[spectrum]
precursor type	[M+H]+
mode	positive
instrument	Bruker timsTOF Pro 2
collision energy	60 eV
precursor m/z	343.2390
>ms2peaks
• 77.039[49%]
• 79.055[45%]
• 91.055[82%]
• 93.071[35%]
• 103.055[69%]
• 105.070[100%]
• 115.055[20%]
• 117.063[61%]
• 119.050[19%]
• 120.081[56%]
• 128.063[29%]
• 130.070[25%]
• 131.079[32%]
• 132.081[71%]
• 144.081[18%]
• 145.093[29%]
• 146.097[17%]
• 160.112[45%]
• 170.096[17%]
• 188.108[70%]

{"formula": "C21H30N2O2", "fragments": "188.108 C12H14NO+, 132.081 C9H10N+, 105.070 C8H9+, 103.055 C8H7+, 91.055 C7H7+", "smiles": "O=C1CCCN1Cc1ccc(CNC2CCOCC23CCCC3)cc1"}
